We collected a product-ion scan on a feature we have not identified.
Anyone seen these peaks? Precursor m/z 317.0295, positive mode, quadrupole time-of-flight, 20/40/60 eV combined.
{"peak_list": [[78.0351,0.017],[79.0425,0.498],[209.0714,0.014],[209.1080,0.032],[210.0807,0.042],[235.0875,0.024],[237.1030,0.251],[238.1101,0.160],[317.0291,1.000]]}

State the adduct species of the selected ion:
[M+H]+
Deduce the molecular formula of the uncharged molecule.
C15H13BrN2O
Substructures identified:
amide; benzene ring; pyridine; aryl bromide
Structure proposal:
O=C(Nc1cc2c(cc1Br)CCC2)c1cccnc1
Proposed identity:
N-(6-bromo-2,3-dihydro-1H-inden-5-yl)pyridine-3-carboxamide
